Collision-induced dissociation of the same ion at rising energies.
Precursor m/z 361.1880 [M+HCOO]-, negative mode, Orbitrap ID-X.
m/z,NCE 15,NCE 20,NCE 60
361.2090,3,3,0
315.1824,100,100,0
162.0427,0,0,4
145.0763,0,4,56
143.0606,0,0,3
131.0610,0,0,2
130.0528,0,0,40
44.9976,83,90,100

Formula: C17H24N4O2
Smiles: Cc1nc2ccccc2n1CC(=O)NCCCN1CCOCC1
